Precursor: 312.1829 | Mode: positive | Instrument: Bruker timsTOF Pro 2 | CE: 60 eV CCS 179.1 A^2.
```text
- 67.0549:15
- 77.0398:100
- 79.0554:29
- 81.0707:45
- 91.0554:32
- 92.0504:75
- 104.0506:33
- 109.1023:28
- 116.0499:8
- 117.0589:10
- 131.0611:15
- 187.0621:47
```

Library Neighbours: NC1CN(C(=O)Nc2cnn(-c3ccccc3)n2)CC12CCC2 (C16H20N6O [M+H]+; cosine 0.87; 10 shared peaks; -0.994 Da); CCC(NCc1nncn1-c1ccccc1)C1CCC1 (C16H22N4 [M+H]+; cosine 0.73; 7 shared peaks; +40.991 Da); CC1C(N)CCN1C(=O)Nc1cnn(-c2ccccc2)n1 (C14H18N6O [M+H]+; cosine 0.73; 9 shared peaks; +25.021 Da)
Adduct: [M+H]+
Neutral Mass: 311.1746
Candidate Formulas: C15H26N3O2P (-2.1 ppm), C17H21N5O (+3.3 ppm), C11H23F2N5O3 (-4.1 ppm), C14H25N5OS (-7.6 ppm), C15H31Cl2NO (-8.5 ppm); 19 CHNOPSFCl formulas within 10 ppm
Formula: C17H21N5O
Diagnostic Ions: 77.0398 = phenyl
Smiles: O=C(Nc1cnn(-c2ccccc2)n1)N1CCC1C1CCCC1
